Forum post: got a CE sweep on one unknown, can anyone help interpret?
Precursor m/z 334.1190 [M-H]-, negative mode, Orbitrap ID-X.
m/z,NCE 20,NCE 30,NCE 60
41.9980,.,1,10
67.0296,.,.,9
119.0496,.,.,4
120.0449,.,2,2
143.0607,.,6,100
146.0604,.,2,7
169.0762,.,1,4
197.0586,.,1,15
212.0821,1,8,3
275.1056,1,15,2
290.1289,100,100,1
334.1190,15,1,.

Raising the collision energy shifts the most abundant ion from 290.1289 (C18H16N3O-) to 143.0607 (C9H7N2-).
Question: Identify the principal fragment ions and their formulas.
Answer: 290.1289 C18H16N3O-, 197.0586 C11H7N3O-, 143.0607 C9H7N2-, 41.9980 CNO-
Question: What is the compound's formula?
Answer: C19H17N3O3
Question: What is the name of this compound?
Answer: N-[1-(4-Imidazol-1-yl-phenyl)-ethyl]-phthalamic acid
Question: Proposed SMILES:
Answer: c1(C(C)NC(=O)c2ccccc2C(=O)O)ccc(-n2ccnc2)cc1
